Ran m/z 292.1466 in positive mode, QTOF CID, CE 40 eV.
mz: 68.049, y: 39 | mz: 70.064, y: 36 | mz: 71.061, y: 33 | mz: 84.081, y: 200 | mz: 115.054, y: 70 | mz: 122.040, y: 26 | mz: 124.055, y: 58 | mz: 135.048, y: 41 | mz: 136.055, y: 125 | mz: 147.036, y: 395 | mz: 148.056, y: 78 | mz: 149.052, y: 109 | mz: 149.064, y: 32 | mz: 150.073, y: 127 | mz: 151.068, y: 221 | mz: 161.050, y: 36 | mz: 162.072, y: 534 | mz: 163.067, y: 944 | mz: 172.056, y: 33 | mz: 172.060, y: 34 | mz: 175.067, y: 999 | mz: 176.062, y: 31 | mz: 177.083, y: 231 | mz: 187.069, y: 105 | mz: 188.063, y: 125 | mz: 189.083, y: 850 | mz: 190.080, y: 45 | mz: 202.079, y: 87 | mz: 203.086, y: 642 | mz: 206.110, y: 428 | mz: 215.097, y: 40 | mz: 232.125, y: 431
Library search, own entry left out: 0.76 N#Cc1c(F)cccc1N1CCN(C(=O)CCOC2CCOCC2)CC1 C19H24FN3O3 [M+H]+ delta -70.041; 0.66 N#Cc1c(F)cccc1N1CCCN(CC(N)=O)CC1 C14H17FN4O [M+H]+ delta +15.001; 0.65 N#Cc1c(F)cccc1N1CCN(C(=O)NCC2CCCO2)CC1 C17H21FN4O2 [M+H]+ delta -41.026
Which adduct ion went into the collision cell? [M+H]+
exact_mass_neutral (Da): 291.1383
Neutral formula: C15H18FN3O2
Fragment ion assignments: 232.125 C13H15FN3+; 189.083 C11H10FN2+; 175.067 C10H8FN2+; 163.067 C9H8FN2+; 162.072 C10H9FN+
Which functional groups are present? amide, methoxy, aniline nitrogen, nitrile, benzene ring, piperazine, aryl fluoride
Structure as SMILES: COC(C)C(=O)N1CCN(c2cccc(F)c2C#N)CC1
Substance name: 2-fluoro-6-[4-(2-methoxypropanoyl)piperazin-1-yl]benzonitrile
